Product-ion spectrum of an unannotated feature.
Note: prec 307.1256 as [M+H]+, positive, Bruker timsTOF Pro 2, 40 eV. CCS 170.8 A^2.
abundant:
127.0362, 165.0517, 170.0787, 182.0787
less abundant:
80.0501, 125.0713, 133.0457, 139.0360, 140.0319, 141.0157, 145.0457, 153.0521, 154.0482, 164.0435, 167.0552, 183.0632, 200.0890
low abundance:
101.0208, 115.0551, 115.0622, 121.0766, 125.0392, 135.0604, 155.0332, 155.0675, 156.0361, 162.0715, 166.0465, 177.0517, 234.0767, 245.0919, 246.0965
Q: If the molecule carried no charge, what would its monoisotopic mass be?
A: 306.1180
Q: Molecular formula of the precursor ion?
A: C16H17F2N2O2+
Q: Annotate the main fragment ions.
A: 182.0787 C10H10F2N+; 170.0787 C9H10F2N+; 127.0362 C7H5F2+
Q: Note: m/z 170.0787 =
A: C9H10F2N+
Q: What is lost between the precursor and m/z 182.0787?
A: C6H7NO2
Q: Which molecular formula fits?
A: C16H16F2N2O2
Q: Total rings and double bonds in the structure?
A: 9
Q: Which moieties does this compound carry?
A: amide, nitrile, benzene ring, aryl fluoride
Q: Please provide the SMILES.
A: N#CC1(CC(=O)NC2CCOC2c2ccc(F)c(F)c2)CC1
